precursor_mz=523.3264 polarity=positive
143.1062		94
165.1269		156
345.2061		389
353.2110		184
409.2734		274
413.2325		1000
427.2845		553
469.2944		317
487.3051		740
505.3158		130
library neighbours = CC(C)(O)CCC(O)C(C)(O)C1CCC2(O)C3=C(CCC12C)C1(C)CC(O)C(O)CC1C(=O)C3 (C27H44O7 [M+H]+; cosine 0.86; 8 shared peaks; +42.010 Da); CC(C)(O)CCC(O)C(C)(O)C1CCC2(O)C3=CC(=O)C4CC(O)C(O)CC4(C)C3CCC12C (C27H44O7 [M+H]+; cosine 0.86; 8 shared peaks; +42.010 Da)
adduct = [M+H]+
neutral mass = 522.3193
candidate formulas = C29H46O8 (-0.3 ppm), C21H44FN8O4P (-3.1 ppm), C22H44ClFN8O3 (-3.4 ppm); 70 CHNOPSFCl formulas within 5 ppm
formula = C29H46O8
neutral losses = H4O2 (two waters) to 487.3051
groups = ester, ketone, alcohol, steroid-type tetracycle
name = 2-O-Acetyl-20-hydroxyecdysone
smiles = CC(=O)OC1CC2(C)C(CC1O)C(=O)C=C1C2CCC2(C)C(C(C)(O)C(O)CCC(C)(C)O)CCC12O
instrument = Orbitrap ID-X
collision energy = 15% (normalized)
